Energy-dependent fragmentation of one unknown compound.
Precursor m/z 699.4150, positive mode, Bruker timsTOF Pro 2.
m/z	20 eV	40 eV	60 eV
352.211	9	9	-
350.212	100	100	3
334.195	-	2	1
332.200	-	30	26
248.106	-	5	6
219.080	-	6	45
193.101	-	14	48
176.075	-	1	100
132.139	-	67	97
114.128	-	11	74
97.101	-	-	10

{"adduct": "[2M+H]+", "fragments": "332.200 C15H30N3O3S+, 193.101 C7H17N2O2S+, 176.075 C7H14NO2S+, 132.139 C7H18NO+, 114.128 C7H16N+", "formula": "C15H31N3O4S", "smiles": "C(CC)(CC)C(O)CNC(=O)NCC1CCN(S(C)(=O)=O)CC1"}
